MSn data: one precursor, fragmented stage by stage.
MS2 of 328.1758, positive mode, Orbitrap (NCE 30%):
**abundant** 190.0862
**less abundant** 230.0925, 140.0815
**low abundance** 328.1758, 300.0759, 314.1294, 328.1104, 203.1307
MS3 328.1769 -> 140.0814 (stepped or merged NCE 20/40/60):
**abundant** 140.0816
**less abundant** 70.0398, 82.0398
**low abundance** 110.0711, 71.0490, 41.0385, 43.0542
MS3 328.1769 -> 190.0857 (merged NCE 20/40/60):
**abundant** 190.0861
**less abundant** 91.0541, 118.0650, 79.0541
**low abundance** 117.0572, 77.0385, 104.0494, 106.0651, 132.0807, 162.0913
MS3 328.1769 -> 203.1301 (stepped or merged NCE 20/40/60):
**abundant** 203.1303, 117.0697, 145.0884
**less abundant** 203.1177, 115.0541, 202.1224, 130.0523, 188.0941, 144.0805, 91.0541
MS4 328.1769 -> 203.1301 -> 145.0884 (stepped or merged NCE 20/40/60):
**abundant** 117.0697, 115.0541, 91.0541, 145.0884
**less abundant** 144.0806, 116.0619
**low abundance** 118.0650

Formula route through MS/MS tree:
C17H22N5O2+ -(C6H10N4)-> C11H12NO2+
{"adduct": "[M+H]+", "formula": "C17H21N5O2", "smiles": "O=C(c1ccc(N2CCOCC2)cc1)N1CC(Cn2ccnn2)C1"}
